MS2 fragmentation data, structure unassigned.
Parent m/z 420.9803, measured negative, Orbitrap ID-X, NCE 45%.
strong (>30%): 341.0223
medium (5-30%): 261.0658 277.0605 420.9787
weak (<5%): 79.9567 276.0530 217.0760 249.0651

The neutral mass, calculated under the [M-H]- assumption, is 420.9803 + 1.0073 = 421.9876 Da.
Only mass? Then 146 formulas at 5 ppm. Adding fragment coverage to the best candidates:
C10H9ClFN8O4PS -0.4 ppm, 76%
C16H10N2O8S2 -0.7 ppm, 99%
C13H14ClF3O6S2 +0.8 ppm, 97%
C11H9Cl2FN8O3S -0.9 ppm, 100%
C11H17Cl2N2O7PS +1.1 ppm, 73%
Equal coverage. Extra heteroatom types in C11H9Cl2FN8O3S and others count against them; C16H10N2O8S2 stands (-0.7 ppm, RDBE 13).
Fragment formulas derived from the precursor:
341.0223 C16H9N2O5S-, loss of sulfur trioxide (O3S)
261.0658 C16H9N2O2-, loss of O6S2
Which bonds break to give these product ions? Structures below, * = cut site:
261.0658 *c1ccc2c(c1)C(=O)C(c1[nH]c3ccc(*)cc3c1O)=N2
We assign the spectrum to Indigotindisulfonic acid, formula C16H10N2O8S2, SMILES OS(=O)(=O)c1ccc2c(c1)C(=O)C(c1[nH]c3ccc(S(=O)(=O)O)cc3c1O)=N2.
